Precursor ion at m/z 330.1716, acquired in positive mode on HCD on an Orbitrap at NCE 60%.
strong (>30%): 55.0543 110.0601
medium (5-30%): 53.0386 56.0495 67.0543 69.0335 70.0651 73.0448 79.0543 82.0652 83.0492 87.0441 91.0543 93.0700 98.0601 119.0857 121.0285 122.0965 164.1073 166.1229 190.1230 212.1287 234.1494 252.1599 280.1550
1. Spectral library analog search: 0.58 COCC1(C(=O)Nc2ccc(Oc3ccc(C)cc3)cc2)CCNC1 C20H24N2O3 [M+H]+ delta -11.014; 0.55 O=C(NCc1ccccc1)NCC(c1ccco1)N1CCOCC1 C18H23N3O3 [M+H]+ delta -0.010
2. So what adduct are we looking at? [M+H]+
3. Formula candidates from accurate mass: C9H24FN7O3S (-0.6 ppm), C17H28FNS2 (-1.2 ppm), C16H24FNO5 (+1.4 ppm); 19 CHNOPSFCl formulas within 5 ppm
4. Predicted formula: C16H24FNO5
5. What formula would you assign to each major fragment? 166.1229 C10H16NO+, 110.0601 C6H8NO+, 55.0543 C4H7+
6. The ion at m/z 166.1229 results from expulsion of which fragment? C6H9FO4
7. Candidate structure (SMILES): C1COCCC1(F)C(=O)N1CCC(C2CCC(C(=O)O)O2)CC1
